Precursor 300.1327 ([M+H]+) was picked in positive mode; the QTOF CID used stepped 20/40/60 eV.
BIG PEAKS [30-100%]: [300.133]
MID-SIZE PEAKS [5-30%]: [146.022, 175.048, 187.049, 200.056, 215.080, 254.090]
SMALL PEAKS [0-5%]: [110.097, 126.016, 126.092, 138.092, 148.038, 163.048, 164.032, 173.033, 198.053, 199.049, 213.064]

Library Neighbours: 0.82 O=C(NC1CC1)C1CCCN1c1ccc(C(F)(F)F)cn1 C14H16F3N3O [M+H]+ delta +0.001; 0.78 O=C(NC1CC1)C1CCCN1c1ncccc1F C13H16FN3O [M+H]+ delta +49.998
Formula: C14H16F3N3O
Rdbe: 7
Smiles: O=C1CCCN1C1CCN(c2cc(C(F)(F)F)ccn2)C1
Name: 1'-[4-(trifluoromethyl)pyridin-2-yl]-[1,3'-bipyrrolidin]-2-one
